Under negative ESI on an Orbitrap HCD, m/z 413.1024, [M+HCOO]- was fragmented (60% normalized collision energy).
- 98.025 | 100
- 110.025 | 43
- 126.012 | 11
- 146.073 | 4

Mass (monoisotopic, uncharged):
368.1040
Molecular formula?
C19H17ClN4O2
Substructures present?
amide, lactam, benzene ring, imidazole, aryl chloride
Proposed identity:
N-[(1H-1,3-benzodiazol-2-yl)methyl]-1-(4-chlorophenyl)-5-oxopyrrolidine-3-carboxamide
Which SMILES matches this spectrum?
O=C(NCc1nc2ccccc2[nH]1)C1CC(=O)N(c2ccc(Cl)cc2)C1
